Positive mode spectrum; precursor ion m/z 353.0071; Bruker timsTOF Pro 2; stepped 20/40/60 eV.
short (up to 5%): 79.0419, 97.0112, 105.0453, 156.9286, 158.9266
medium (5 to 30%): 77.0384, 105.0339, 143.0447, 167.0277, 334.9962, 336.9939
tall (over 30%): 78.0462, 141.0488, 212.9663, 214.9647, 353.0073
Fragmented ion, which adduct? [M+H]+
Determine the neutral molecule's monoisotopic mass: 351.9993
Best-matching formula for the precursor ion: C13H14BrN4OS+
Product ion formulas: 334.9962 C13H12BrN4S+, 212.9663 C7H6BrN2O+, 167.0277 C7H7N2OS+, 141.0488 C6H9N2S+, 105.0453 C6H5N2+
Fragment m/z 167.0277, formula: C7H7N2OS+
What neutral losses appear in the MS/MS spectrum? H2O (water) to 334.9962
Molecular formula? C13H13BrN4OS
What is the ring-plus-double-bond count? 9
Which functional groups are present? amide, pyrazole, thiazole, aryl bromide
Proposed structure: O=C(Nc1nc2c(s1)CCC2)c1[nH]nc(C2CC2)c1Br
Compound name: 4-bromo-N-{4H,5H,6H-cyclopenta[d][1,3]thiazol-2-yl}-3-cyclopropyl-1H-pyrazole-5-carboxamide
